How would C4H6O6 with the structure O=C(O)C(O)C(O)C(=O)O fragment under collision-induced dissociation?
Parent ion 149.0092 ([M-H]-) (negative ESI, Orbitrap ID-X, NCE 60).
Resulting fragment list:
1) (41.003, 611)
2) (43.019, 938)
3) (44.998, 468)
4) (59.013, 364)
5) (72.993, 999)
6) (87.008, 106)
